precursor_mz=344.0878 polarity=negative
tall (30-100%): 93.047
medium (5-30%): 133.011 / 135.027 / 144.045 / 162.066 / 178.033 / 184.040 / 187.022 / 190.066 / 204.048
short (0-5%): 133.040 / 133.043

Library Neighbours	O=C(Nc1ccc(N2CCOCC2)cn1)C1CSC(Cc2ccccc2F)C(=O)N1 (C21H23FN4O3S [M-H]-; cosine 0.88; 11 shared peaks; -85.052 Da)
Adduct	[M-H]-
Formula	C17H16FN3O2S
Groups	amide, lactam, thioether, benzene ring, pyridine, aryl fluoride
Smiles	O=C(Nc1ccccn1)C1CSC(Cc2ccccc2F)C(=O)N1
Name	6-[(2-fluorophenyl)methyl]-5-oxo-N-(pyridin-2-yl)thiomorpholine-3-carboxamide
Instrument	Bruker timsTOF Pro 2
Collision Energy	40 eV
Ccs	183.3
